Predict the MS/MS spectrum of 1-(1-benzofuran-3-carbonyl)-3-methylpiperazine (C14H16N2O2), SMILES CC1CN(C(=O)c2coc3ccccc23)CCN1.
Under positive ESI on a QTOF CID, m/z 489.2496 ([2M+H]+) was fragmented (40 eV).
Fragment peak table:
**+++ > 30 %** 145.029 [C9H5O2+] 245.129 [C14H17N2O2+]
**++ 5–30 %** 118.087 145.040 202.088
